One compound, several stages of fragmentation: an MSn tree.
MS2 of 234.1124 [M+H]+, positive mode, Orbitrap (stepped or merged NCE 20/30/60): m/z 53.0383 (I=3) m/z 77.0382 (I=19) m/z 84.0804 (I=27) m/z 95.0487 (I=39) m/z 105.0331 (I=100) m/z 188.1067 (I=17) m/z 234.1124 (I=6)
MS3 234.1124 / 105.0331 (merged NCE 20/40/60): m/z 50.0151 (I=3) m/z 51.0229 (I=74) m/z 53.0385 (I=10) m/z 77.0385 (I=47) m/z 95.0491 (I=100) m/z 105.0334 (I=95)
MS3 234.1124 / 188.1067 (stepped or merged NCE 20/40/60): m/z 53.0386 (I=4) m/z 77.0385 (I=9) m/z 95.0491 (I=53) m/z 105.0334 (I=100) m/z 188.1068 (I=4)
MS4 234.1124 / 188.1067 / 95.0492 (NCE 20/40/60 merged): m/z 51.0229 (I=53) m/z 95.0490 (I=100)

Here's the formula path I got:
C13H16NO3+, minus C6H11NO2 gives C7H5O+
C13H16NO3+, minus CH2O2 gives C12H14NO+, minus C6H7N gives C6H7O+
{"formula": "C13H15NO3", "smiles": "OC(=O)C1(C)CCCN1C(=O)c1ccccc1"}
